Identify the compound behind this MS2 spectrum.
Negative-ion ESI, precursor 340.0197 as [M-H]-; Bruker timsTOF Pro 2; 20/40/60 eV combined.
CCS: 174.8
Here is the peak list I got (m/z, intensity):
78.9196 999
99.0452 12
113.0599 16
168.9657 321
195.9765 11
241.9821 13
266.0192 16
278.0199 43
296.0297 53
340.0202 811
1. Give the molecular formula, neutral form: C14H16BrNO4
2. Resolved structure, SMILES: O=C(O)CN(Cc1cccc(Br)c1)C(=O)C1CCCO1
